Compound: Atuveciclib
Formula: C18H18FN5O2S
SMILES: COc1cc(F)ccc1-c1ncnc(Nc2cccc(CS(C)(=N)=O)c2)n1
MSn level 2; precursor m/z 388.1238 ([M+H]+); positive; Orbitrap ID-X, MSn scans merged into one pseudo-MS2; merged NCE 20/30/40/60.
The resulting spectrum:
90.0465 29
131.0605 29
132.0683 79
133.0761 34
145.0762 31
152.0508 23
309.1150 100
310.1229 79
